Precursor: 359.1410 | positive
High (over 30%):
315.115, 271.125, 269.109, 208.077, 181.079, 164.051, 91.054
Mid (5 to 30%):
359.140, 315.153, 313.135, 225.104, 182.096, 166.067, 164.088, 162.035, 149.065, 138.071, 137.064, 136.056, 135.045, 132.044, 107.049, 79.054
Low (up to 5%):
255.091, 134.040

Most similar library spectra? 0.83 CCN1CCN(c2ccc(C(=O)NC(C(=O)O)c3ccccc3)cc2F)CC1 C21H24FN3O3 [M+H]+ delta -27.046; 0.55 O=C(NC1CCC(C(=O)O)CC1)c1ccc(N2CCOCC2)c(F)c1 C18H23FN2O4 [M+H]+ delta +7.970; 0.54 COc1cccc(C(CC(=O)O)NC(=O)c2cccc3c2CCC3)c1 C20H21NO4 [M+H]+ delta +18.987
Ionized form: [M+H]+
Computed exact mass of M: 358.1329
Formulas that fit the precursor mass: C19H19FN2O4 (+2.3 ppm), C16H23ClF4O2 (+4.1 ppm), C7H19F5N8OS (+4.1 ppm), C13H28Cl2N4OS (-6.6 ppm), C17H27ClN2S2 (+9.2 ppm); 92 CHNOPSFCl formulas within 10 ppm
Best-fit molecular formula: C19H19FN2O4
Which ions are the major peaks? 315.115 C17H16FN2O3+, 313.135 C18H18FN2O2+, 271.125 C16H16FN2O+, 269.109 C16H14FN2O+, 208.077 C11H11FNO2+, 181.079 C9H10FN2O+, 164.051 C9H7FNO+, 91.054 C7H7+
Structure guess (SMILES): c1ccccc1C(NC(=O)c1ccc(N2CCOCC2)c(F)c1)C(=O)O
Instrument: Bruker timsTOF Pro 2
Which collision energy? 40 eV
Collision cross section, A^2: 195.3
